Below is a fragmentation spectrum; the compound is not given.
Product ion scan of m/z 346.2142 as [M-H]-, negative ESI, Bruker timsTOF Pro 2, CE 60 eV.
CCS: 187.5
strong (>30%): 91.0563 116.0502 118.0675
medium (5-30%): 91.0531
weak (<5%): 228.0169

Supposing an [M-H]- ion, M works out to 346.2142 + 1.0073 = 347.2215 Da.
Mass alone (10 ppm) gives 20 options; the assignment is C19H29N3O3, error +1.7 ppm, RDBE 7.
With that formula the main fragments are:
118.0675 C8H8N-, loss of C11H20N2O3
116.0502 C8H6N-, loss of C11H22N2O3
91.0563 C7H7-, loss of C12H21N3O3
Structural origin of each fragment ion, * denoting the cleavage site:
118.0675 *NC(*)Cc1ccccc1
116.0502 *NC(*)Cc1ccccc1
91.0563 *Cc1ccccc1
Identified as (2R)-2-hydroxy-3-methyl-N-[1-(4-methylpiperazin-1-yl)-1-oxo-3-phenylpropan-2-yl]butanamide (C19H29N3O3); SMILES: CC(C)C(O)C(=O)NC(Cc1ccccc1)C(=O)N1CCN(C)CC1
